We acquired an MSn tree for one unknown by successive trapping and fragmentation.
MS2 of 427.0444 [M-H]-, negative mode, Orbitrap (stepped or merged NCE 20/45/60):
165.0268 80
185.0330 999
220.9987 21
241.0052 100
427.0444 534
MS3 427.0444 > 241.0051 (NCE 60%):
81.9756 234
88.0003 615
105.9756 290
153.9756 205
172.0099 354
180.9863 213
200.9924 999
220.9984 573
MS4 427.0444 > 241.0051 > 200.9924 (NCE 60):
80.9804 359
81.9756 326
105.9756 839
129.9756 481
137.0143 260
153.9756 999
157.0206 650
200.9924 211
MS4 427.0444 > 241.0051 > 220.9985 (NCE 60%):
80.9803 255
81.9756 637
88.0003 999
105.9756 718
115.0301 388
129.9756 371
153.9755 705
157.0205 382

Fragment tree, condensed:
C18H9F6N4S- -(C8H5F3N2)-> C10H4F3N2S- -(F2H2)-> C10H2FN2S-
C18H9F6N4S- -(C8H5F3N2)-> C10H4F3N2S- -(FH)-> C10H3F2N2S-
{"formula": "C18H10F6N4S", "name": "Antitumor Compound 1", "smiles": "FC(F)(F)c1ccc(Nc2nc(-c3c(C(F)(F)F)nc4ccccn34)cs2)cc1"}
